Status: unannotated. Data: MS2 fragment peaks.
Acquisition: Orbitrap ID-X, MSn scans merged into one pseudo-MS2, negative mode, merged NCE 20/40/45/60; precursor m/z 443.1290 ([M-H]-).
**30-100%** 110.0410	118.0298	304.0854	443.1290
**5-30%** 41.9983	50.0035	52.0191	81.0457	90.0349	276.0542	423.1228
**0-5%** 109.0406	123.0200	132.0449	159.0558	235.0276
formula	C22H22ClFN4O3
smiles	O=C(CN1CCC2(CC1)NC(=O)N(Cc1ccc(Cl)cc1)C2=O)Nc1ccccc1F
